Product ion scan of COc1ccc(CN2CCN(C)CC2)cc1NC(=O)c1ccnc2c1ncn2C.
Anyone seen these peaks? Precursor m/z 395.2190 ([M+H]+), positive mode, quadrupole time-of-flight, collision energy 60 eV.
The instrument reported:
77.0393 9
105.0343 18
105.0455 2
132.0564 8
146.0724 19
147.0792 11
148.0874 3
159.0674 4
235.0984 2
263.0937 100
295.1190 6
CCS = 199.2
